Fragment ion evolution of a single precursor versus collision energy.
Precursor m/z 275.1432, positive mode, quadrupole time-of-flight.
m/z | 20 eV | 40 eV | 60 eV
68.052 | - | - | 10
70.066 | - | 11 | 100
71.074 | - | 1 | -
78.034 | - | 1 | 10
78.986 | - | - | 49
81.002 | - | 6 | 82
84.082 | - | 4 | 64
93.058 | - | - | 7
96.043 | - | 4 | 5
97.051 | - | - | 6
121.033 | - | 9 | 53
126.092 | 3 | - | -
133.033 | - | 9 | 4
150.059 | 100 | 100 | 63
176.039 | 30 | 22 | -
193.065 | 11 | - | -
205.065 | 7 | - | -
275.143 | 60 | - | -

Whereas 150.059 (C5H12NO2S+) is the most intense fragment under gentle conditions, 70.066 (C4H8N+) prevails under harsh ones.
Adduct:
[M+H]+
Exercise: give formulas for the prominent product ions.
193.065 C6H13N2O3S+, 176.039 C6H10NO3S+, 150.059 C5H12NO2S+, 121.033 C4H9O2S+, 84.082 C5H10N+, 81.002 CH5O2S+, 78.986 CH3O2S+, 78.034 C5H4N+
Formula:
C12H22N2O3S
Which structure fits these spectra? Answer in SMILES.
CC(C)=CCCNC(=O)N1CCC(S(C)(=O)=O)C1
What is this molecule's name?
3-methanesulfonyl-N-(4-methylpent-3-en-1-yl)pyrrolidine-1-carboxamide
